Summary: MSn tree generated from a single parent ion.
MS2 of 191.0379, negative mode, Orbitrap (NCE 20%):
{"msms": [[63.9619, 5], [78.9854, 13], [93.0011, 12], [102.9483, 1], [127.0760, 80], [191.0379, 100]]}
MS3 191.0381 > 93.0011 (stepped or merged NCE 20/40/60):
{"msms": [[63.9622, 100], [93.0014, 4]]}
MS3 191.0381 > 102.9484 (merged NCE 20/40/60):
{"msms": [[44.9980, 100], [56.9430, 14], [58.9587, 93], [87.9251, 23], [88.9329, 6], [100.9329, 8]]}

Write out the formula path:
C7H11O4S- -(C5H6O2)-> C2H5O2S-
Which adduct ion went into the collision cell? [M-H]-
Candidate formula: C7H12O4S
Q: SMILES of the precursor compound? C1(C)CC(C(=O)O)CCS1(=O)=O
